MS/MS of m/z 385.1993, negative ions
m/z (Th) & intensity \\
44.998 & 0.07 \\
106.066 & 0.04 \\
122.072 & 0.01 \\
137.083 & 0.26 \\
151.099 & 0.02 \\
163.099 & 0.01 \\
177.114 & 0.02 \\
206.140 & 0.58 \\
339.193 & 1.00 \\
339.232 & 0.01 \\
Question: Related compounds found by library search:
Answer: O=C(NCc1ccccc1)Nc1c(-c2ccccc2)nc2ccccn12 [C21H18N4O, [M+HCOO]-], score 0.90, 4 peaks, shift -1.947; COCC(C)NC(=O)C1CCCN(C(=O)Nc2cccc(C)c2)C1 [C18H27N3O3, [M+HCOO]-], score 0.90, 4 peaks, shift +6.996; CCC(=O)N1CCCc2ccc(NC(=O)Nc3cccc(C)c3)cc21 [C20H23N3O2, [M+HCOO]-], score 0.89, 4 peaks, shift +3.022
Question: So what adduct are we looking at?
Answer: [M+HCOO]-
Question: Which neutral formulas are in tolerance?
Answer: C18H24N6O (-0.2 ppm), C17H34ClFOS (+2.4 ppm), C15H25FN6O2 (-3.5 ppm); 17 CHNOPSFCl formulas within 5 ppm
Question: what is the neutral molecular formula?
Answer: C18H24N6O
Question: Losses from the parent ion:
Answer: CH2O2 (formic acid from the adduct) to 339.193
Question: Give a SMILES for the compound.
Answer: Cc1cccc(NC(=O)N2CCN(c3cnnc(N(C)C)c3)CC2)c1
Question: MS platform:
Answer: Orbitrap ID-X
Question: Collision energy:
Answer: merged NCE 15/20/60
